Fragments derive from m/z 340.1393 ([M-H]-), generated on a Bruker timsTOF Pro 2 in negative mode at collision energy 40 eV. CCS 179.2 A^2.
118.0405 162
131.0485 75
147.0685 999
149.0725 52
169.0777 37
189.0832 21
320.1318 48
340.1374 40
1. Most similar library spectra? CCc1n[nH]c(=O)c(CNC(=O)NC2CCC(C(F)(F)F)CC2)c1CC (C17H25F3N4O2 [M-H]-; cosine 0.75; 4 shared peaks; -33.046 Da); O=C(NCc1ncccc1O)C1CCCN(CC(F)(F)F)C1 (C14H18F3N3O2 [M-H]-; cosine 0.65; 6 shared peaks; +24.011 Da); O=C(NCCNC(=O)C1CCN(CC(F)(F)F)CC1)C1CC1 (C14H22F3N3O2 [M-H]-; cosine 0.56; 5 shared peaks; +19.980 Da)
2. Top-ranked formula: C15H18F3N5O
3. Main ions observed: 320.1318 C15H16F2N5O-, 169.0777 C8H10FN2O-, 118.0405 C6H4N3-
4. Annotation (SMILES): N(Cc1nc2cccnc2[nH]1)C(=O)C1CCCN(CC(F)(F)F)C1
